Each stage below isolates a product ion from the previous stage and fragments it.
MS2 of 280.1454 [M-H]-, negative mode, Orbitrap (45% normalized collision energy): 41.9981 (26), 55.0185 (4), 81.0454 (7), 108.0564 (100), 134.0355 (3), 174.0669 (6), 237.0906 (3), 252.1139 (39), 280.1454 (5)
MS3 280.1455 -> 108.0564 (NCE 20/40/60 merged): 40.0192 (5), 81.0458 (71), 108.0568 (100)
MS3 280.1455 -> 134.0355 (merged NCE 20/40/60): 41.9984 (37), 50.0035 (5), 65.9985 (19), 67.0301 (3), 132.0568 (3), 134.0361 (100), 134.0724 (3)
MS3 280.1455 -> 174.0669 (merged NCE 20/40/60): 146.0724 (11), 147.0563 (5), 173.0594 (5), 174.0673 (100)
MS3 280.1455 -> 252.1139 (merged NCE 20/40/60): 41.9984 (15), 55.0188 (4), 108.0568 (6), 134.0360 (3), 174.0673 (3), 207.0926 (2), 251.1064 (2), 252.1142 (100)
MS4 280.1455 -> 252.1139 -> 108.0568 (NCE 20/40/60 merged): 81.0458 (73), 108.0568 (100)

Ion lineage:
C17H18N3O- -(C12H12O)-> C5H6N3-
C17H18N3O- -(C11H14)-> C6H4N3O-
C17H18N3O- -(C8H10)-> C9H8N3O-
C17H18N3O- -(C2H4)-> C15H14N3O- -(C10H8O)-> C5H6N3-
1. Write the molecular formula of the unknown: C17H19N3O
2. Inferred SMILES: Cc1ncc(NC(=O)C2(Cc3ccccc3)CCC2)cn1
